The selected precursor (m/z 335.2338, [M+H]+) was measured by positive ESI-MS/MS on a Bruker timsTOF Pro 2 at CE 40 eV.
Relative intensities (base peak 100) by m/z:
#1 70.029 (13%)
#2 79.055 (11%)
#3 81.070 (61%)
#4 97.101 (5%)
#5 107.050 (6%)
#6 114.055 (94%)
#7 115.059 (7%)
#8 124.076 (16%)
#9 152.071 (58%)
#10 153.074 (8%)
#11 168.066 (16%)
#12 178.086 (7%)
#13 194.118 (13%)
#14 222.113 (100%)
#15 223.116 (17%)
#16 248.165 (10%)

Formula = C19H30N2O3
Smiles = CC(CCC1CC1)NC(=O)C1CC=CCC1C(=O)N1CCOCC1
Name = N-(4-cyclopropylbutan-2-yl)-6-(morpholine-4-carbonyl)cyclohex-3-ene-1-carboxamide
